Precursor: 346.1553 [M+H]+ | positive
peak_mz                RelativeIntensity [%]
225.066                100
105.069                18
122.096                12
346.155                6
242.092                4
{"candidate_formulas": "C21H19N3O2 (+0.9 ppm), C15H25Cl2N5 (-2.0 ppm), C18H23ClF3N (+2.6 ppm); 30 CHNOPSFCl formulas within 5 ppm", "formula": "C21H19N3O2", "precursor_ion": "C21H20N3O2+", "fragments": "225.066 C13H9N2O2+, 122.096 C8H12N+, 105.069 C8H9+", "smiles": "CC(NC(=O)c1ccccc1NC(=O)c1cccnc1)c1ccccc1", "instrument": "Orbitrap ID-X", "collision_energy": "NCE 15"}
